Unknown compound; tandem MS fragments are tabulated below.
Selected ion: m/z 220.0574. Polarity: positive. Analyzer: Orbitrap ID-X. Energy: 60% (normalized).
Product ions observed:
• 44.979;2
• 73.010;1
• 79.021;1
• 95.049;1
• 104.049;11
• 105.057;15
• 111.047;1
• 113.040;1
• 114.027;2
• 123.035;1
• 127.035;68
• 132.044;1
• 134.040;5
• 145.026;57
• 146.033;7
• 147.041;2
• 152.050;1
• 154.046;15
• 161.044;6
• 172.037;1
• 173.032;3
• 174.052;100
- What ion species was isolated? [M+H]+
- Losses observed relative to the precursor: CH2O2 (formic acid (or H2O + CO)) to 174.052, C2H5NO2 (glycine) to 145.026
- Top-ranked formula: C9H8F3NO2
- Propose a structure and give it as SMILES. O=C(O)CNc1cccc(C(F)(F)F)c1
